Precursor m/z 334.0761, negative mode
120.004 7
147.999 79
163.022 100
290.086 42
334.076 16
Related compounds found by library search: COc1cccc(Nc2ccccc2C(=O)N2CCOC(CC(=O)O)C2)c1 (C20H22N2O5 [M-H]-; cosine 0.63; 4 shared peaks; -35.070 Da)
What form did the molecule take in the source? [M-H]-
Formula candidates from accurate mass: C16H17NO5S (+1.9 ppm), C9H15ClFN9S (-3.0 ppm), C20H17NS2 (+9.4 ppm); 82 CHNOPSFCl formulas within 10 ppm
What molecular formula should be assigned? C16H17NO5S
Molecular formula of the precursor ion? C16H16NO5S-
Formula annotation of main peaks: 290.086 C15H16NO3S-; 163.022 C9H7OS-; 147.999 C8H4OS-
Propose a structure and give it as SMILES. COc1ccc2cc(C(=O)N3CCOCC3CC(=O)O)sc2c1
Instrument: Bruker timsTOF Pro 2
Collision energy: 20/40/60 eV combined
CCS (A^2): 182.8
